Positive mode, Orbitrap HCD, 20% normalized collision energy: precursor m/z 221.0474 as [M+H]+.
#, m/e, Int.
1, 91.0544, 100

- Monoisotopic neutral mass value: 220.0403
- Candidate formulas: C11H9ClN2O (-1.0 ppm), C8H12O5S (-1.9 ppm), C9H5FN4O2 (+2.1 ppm), C5H10F2O7 (+3.0 ppm), C6H6F2N4O3 (-3.1 ppm); 7 CHNOPSFCl formulas within 5 ppm
- What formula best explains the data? C11H9ClN2O
- Give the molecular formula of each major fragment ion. 91.0544 C7H7+
- Which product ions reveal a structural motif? 91.0544 = benzyl/tropylium
- What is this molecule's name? 5-(benzyloxy)-3-chloropyridazine
- In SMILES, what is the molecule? c1ccccc1COc1cnnc(Cl)c1
